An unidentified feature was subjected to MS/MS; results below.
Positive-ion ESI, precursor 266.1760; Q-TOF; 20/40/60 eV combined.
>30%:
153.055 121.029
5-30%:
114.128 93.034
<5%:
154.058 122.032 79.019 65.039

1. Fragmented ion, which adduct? [M+H]+
2. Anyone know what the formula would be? C15H23NO3
3. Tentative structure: COC(=O)c1cc(CN(C)C2CCCCC2)oc1C
